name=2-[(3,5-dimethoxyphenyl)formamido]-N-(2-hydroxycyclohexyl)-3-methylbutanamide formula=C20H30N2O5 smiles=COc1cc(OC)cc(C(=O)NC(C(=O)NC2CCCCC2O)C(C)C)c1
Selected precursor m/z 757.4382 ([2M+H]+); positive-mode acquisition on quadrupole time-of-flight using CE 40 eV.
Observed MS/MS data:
mz,intensity,formula
116.1075,999,C6H14NO+
264.1233,511,C14H18NO4+
236.1281,283,C13H18NO3+
379.2237,108,C20H31N2O5+
98.0960,63,C6H12N+
165.0542,46,C9H9O3+
Collision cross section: 266.1
